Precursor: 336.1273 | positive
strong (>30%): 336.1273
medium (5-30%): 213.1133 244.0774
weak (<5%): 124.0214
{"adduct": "[M+H]+", "candidate_formulas": "C16H19FN3O2P (+0.4 ppm), C10H18F5N5S (-0.8 ppm), C18H17N5S (-1.3 ppm), C12H16F3N5O3 (-1.5 ppm), C9H17F4N5O4 (-4.9 ppm); 26 CHNOPSFCl formulas within 5 ppm", "formula": "C18H17N5S", "groups": "thioether, benzene ring, pyridine, indole", "smiles": "CCn1c(SCc2cccnc2)nnc1-c1c[nH]c2ccccc12", "instrument": "Orbitrap ID-X", "collision_energy": "NCE 20"}
